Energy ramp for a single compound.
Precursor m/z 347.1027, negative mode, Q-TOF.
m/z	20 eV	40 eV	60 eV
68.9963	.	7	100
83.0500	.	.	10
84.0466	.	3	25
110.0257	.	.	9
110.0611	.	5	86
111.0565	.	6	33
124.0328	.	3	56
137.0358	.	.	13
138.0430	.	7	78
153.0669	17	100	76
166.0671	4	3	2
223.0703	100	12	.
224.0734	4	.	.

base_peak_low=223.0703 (C8H10F3N2O2-); base_peak_high=68.9963 (CF3-)
Q: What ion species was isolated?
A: [M-H]-
Q: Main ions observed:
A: 223.0703 C8H10F3N2O2-; 153.0669 C7H9N2O2-; 138.0430 C6H6N2O2-; 124.0328 C7H5FO-; 111.0565 C5H7N2O-; 110.0611 C6H8NO-; 84.0466 C4H6NO-; 68.9963 CF3-
Q: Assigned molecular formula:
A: C15H16F4N2O3
Q: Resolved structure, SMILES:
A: CC(C)(NC(=O)C(F)(F)F)C(=O)N1CCOc2cccc(F)c2C1
Q: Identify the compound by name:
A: 2,2,2-trifluoro-N-[1-(6-fluoro-2,3,4,5-tetrahydro-1,4-benzoxazepin-4-yl)-2-methyl-1-oxopropan-2-yl]acetamide
